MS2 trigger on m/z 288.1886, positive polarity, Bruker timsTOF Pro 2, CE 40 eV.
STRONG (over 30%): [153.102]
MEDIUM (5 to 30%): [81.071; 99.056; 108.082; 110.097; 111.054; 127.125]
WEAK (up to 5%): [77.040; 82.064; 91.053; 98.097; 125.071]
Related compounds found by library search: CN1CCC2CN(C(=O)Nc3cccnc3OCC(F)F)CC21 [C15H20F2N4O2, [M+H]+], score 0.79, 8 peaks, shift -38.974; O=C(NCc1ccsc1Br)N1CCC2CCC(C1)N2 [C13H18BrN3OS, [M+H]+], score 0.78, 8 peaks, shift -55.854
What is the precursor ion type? [M+H]+
Give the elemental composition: C14H23F2N3O
What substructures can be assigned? secondary amine, urea, pyrrolidine
Structure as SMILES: O=C(NC1CCC(F)(F)CC1)N1C2CCNCC1CC2
